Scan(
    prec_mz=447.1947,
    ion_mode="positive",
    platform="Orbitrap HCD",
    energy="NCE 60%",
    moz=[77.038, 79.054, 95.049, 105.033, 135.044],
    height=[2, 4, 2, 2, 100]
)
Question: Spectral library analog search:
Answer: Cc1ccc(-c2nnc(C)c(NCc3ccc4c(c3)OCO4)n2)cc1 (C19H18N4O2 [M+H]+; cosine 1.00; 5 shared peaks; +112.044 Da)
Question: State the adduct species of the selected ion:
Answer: [M+H]+
Question: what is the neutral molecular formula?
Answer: C23H30N2O5S
Question: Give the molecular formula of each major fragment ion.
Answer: 135.044 C8H7O2+; 79.054 C6H7+
Question: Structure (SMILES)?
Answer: CCCCOc1ccc(S(=O)(=O)N2CCN(Cc3ccc4c(c3)OCO4)CC2)cc1C
